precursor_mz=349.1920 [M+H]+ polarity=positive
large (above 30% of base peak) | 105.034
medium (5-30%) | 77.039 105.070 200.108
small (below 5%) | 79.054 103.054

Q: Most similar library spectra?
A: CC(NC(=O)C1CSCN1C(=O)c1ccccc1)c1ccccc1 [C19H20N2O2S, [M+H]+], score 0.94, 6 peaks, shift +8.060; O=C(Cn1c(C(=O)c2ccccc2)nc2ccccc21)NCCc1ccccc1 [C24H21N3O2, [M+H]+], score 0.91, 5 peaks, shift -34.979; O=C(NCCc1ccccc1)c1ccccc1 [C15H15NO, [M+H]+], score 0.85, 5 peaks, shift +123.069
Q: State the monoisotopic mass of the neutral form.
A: 348.1838
Q: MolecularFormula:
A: C22H24N2O2
Q: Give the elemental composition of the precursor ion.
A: C22H25N2O2+
Q: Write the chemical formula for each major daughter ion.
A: 200.108 C13H14NO+; 105.070 C8H9+; 105.034 C7H5O+; 77.039 C6H5+
Q: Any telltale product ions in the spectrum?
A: 105.034 = benzoyl; 77.039 = phenyl
Q: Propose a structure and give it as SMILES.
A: CC(NC(=O)C1C2CCC(C2)N1C(=O)c1ccccc1)c1ccccc1
Q: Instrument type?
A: Bruker timsTOF Pro 2
Q: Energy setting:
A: 40 eV
Q: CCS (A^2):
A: 187.0
